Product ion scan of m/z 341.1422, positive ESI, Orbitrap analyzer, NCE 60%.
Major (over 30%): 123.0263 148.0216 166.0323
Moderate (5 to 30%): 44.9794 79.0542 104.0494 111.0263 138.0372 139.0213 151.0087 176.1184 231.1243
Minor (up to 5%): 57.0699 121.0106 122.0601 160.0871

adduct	[M+H]+
candidate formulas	C15H18F2N4O3 (+0.7 ppm), C18H20N4OS (-2.5 ppm), C11H22F5N2O2P (+3.0 ppm); 31 CHNOPSFCl formulas within 5 ppm
formula	C18H20N4OS
precursor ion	C18H21N4OS+
smiles	CC(C)(C)c1cn2nc(C(=O)N3CCc4sccc4C3)ccc2n1
